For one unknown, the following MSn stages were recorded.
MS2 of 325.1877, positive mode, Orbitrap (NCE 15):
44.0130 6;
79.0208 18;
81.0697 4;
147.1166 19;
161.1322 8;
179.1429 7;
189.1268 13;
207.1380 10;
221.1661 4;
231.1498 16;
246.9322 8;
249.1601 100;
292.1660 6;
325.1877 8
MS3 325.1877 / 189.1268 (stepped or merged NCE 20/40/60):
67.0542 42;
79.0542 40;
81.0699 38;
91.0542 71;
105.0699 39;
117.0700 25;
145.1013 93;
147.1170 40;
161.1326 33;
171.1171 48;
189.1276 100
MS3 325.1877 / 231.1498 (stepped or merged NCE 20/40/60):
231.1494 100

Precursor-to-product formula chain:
C15H25N4O4+, minus CH6N2O3 gives C14H19N2O+
{"adduct": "[M+H]+", "formula": "C15H24N4O4", "smiles": "NC(=O)c1noc(C(CCCC2CCCCC2)CC(=O)NO)n1"}
